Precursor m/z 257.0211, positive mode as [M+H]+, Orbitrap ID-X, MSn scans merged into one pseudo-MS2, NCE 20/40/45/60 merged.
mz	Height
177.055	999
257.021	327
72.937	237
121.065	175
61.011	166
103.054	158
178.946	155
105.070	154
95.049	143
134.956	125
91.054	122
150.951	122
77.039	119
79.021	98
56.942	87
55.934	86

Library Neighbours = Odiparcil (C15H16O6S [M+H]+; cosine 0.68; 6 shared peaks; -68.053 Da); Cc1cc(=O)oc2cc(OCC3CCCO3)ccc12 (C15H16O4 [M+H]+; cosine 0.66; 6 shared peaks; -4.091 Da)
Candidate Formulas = C10H9O6P (+0.6 ppm), C10H9FN2OS2 (-0.8 ppm), C7H7F3N2O3S (+3.4 ppm), C12H13ClS2 (-3.5 ppm), C13H8N2S2 (+3.6 ppm); 17 CHNOPSFCl formulas within 5 ppm
Formula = C10H9O6P
Fragments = 177.055 C10H9O3+, 103.054 C8H7+, 77.039 C6H5+
Diagnostic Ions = 77.039 = phenyl
Class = Coumarins and derivatives
Name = 4-Methylumbelliferyl phosphate
Smiles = Cc1cc(=O)oc2cc(OP(=O)(O)O)ccc12
